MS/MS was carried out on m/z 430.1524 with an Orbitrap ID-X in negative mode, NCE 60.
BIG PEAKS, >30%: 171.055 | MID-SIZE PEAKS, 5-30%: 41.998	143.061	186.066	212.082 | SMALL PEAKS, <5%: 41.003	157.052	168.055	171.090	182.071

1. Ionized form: [M+HCOO]-
2. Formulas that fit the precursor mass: C15H24F4N3O2P (-0.1 ppm), C22H19N5O2 (+0.8 ppm), C12H25F2N7OS2 (+3.1 ppm), C19H25F2NO3S (+4.9 ppm); 44 CHNOPSFCl formulas within 5 ppm
3. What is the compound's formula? C22H19N5O2
4. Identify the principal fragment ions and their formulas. 212.082 C12H10N3O-, 186.066 C10H8N3O-, 41.998 CNO-
5. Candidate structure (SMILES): O=C(NCCn1nc(-c2ccccc2)ccc1=O)c1cc(-c2ccccc2)n[nH]1
